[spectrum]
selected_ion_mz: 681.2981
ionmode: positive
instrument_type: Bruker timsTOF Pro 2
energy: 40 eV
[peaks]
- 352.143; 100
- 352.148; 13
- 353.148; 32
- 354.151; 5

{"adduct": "[2M+Na]+", "formula": "C18H20FN3O2", "precursor_ion": "C36H40F2N6NaO4+", "rdbe": "10"}
